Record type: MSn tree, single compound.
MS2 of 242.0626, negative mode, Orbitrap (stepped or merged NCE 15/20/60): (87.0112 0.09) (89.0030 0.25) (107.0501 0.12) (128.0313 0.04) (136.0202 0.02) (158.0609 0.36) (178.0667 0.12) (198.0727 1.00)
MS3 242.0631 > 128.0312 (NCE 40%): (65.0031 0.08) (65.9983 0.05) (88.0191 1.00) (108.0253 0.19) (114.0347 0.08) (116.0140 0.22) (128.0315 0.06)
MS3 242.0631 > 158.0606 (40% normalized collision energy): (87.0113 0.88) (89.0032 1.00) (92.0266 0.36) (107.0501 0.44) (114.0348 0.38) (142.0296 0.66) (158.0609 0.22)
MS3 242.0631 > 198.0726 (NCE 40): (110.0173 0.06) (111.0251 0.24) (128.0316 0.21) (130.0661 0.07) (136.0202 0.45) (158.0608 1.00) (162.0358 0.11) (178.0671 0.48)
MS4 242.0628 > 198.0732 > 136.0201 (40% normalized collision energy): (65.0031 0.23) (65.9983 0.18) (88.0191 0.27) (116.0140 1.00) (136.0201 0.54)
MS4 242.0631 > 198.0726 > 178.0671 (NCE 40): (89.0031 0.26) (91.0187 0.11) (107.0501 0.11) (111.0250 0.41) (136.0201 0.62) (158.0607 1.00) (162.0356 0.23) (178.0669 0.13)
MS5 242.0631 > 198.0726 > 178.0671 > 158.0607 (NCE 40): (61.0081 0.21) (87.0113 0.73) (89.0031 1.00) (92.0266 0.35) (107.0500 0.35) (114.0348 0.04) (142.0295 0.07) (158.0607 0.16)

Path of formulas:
C11H10F2NO3- -(C5H6O3)-> C6H4F2N-
C11H10F2NO3- -(CH2F2O2)-> C10H8NO-
C11H10F2NO3- -(CO2)-> C10H10F2NO- -(C3H7F)-> C7H3FNO-
C11H10F2NO3- -(CO2)-> C10H10F2NO- -(FH)-> C10H9FNO- -(FH)-> C10H8NO-
1. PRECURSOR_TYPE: [M-H]-
2. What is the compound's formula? C11H11F2NO3
3. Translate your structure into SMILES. CC(C)C(=O)Nc1cc(C(=O)O)c(F)cc1F
